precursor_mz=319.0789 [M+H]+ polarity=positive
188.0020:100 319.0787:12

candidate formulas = C12H18N2O4S2 (+2.6 ppm), C11H20ClFO5S (+3.8 ppm), C10H15FN6OS2 (-5.2 ppm), C16H14O7 (-7.3 ppm), C11H21F2O2PS2 (+8.7 ppm); 79 CHNOPSFCl formulas within 10 ppm
formula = C12H18N2O4S2
precursor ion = C12H19N2O4S2+
fragments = 188.0020 C6H6NO4S+
smiles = CCC1CN(C(=O)c2cc(S(N)(=O)=O)oc2C)CCS1
instrument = Bruker timsTOF Pro 2
collision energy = 20 eV
ccs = 175.6
